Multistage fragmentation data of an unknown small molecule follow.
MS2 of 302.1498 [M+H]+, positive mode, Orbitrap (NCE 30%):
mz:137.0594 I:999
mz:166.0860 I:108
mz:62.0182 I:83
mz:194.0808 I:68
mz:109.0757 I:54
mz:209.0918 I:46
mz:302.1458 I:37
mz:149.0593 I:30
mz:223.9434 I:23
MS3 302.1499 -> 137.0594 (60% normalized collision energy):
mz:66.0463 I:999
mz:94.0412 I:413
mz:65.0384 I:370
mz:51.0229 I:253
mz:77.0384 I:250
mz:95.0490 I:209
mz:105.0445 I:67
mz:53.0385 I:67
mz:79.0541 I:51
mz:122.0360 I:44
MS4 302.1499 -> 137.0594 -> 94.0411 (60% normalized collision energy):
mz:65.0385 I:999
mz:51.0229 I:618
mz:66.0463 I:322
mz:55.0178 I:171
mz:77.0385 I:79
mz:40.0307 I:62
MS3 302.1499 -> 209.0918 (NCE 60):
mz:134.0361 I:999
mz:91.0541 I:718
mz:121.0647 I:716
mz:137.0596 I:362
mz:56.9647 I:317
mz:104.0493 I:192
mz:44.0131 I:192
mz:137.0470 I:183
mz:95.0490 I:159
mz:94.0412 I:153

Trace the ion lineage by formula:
C16H20N3O3+ -(C8H11N3O)-> C8H9O2+ -(C2H3O)-> C6H6O+
C16H20N3O3+ -(C6H7N)-> C10H13N2O3+
Based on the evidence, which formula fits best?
C16H19N3O3
Translate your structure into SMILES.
COc1cccc(CNCc2cccnc2)c1OCC(N)=O
Identity:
2-(2-methoxy-6-{[(pyridin-3-ylmethyl)amino]methyl}phenoxy)acetamide
